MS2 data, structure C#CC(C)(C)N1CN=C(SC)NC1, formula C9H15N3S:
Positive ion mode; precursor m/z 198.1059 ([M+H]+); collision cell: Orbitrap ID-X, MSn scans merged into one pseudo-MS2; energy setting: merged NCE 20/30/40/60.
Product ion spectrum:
103.032,100.0
61.011,59.5
74.006,28.3
96.081,7.6
46.995,6.1
97.011,3.8
45.987,3.5
67.054,3.1
198.106,2.7
59.990,2.4
44.979,2.4
